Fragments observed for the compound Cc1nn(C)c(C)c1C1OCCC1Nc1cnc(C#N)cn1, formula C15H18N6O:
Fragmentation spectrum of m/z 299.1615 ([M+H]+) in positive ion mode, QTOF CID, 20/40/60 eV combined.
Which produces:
mid-size peaks [5-30%]:
104.025 [C5H2N3+], 106.040 [C5H4N3+], 123.092 [C7H11N2+], 151.087 [C8H11N2O+], 159.067 [C8H7N4+], 171.067 [C9H7N4+], 179.118 [C10H15N2O+], 187.098, 281.152 [C15H17N6+]
big peaks [above 30% of base peak]:
111.092 [C6H11N2+], 133.051 [C6H5N4+], 161.046 [C7H5N4O+], 189.078 [C9H9N4O+], 299.162 [C15H19N6O+]
